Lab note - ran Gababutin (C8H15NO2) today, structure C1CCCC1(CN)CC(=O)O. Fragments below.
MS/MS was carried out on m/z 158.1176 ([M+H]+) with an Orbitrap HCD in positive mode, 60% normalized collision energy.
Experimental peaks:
strong (>30%): 55.0176 [C3H3O+] 67.0539 [C5H7+] 79.0539 [C6H7+] 81.0695 [C6H9+]
medium (5-30%): 55.0540 [C4H7+] 95.0852 [C7H11+]
